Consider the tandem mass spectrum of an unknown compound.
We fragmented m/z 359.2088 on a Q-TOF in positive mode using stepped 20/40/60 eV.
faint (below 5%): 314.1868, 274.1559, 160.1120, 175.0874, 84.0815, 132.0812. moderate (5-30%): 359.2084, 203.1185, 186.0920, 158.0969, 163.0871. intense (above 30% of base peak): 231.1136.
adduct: [M+H]+
neutral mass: 358.2005
fragments: 314.1868 C18H24N3O2+; 231.1136 C13H15N2O2+; 203.1185 C12H15N2O+; 186.0920 C12H12NO+; 163.0871 C9H11N2O+; 158.0969 C11H12N+
neutral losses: CH3NO (formamide (or NH3 + CO)) to 314.1868
formula: C19H26N4O3
smiles: NC(=O)C1CCCN(c2ccc(C(=O)NC3CCCCNC3=O)cc2)C1
